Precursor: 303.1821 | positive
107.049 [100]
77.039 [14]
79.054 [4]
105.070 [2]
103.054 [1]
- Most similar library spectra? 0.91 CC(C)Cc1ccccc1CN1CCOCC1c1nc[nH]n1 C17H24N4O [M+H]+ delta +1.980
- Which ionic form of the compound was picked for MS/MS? [M+H]+
- Possible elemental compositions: C16H22N4O2 (+1.8 ppm), C13H26ClF3N2 (+3.8 ppm), C11H23ClN8 (+4.6 ppm), C15H26O6 (+6.2 ppm); 16 CHNOPSFCl formulas within 10 ppm
- what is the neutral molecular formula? C16H22N4O2
- Formula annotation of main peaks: 107.049 C7H7O+; 79.054 C6H7+; 77.039 C6H5+
- From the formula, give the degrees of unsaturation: 8
- Compound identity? 2-[4-({[1-(4-methyl-1H-pyrazol-1-yl)propan-2-yl]amino}methyl)phenoxy]acetamide
- SMILES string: NC(=O)COc1ccc(CNC(C)Cn2cc(C)cn2)cc1
- MS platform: Bruker timsTOF Pro 2
- Which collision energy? 60 eV
- CCS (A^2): 176.6
